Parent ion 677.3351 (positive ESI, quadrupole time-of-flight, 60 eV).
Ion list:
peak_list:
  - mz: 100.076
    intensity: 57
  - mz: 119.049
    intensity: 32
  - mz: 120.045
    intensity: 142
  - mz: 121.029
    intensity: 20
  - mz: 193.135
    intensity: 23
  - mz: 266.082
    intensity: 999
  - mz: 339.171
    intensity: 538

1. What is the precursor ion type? [2M+H]+
2. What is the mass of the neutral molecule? 338.1630
3. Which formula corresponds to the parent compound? C20H22N2O3
4. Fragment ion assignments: 339.171 C20H23N2O3+; 266.082 C16H12NO3+; 120.045 C7H6NO+; 119.049 C8H7O+; 100.076 C5H10NO+
5. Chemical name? N-[4-(diethylcarbamoyl)phenyl]-2,3-dihydro-1-benzofuran-2-carboxamide
6. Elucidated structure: CCN(CC)C(=O)c1ccc(NC(=O)C2Cc3ccccc3O2)cc1
